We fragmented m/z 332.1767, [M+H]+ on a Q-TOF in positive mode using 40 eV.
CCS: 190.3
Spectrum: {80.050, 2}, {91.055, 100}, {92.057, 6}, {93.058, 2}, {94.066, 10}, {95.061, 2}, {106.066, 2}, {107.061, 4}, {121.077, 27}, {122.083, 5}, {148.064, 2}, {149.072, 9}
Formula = C21H21N3O
Smiles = Cn1cc(C2CC2C(=O)N(Cc2ccccc2)c2ccccc2)cn1
